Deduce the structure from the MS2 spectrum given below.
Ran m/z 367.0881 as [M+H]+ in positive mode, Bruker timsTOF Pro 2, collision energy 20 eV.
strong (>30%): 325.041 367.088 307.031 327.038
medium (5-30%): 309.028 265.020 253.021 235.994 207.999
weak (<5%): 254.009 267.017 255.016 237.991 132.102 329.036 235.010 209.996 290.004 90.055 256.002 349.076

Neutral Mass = 366.0805
Precursor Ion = C17H20ClN2O3S+
Fragments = 325.041 C14H14ClN2O3S+; 307.031 C14H12ClN2O2S+; 265.020 C12H10ClN2OS+; 253.021 C11H10ClN2OS+; 235.994 C11H7ClNOS+
Neutral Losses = C3H6 (propene) to 325.041
Formula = C17H19ClN2O3S
Rdbe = 9
Groups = ester, amide, benzene ring, thiazole, aryl chloride
Smiles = CC(C)OC(=O)CCNC(=O)Cc1csc(-c2ccc(Cl)cc2)n1
